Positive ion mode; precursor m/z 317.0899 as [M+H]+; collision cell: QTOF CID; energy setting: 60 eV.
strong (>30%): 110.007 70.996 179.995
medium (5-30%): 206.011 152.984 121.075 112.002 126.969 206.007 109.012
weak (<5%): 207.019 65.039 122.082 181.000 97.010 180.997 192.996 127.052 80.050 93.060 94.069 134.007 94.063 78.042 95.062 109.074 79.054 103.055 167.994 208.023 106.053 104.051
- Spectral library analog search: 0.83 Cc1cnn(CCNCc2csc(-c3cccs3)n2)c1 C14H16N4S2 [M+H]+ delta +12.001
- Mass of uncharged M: 316.0816
- Possible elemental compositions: C15H8N8O (+1.6 ppm), C16H22Cl2S (+2.2 ppm), C15H16N4S2 (+3.1 ppm); 68 CHNOPSFCl formulas within 10 ppm
- Which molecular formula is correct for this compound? C15H16N4S2
- Peak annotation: 206.011 C10H8NS2+; 179.995 C8H6NS2+; 110.007 C5H4NS+
- Equivalents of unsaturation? 10
- Compound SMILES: Cc1cnn(C2CN(Cc3csc(-c4cccs4)n3)C2)c1
- Which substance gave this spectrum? 4-{[3-(4-methyl-1H-pyrazol-1-yl)azetidin-1-yl]methyl}-2-(thiophen-2-yl)-1,3-thiazole
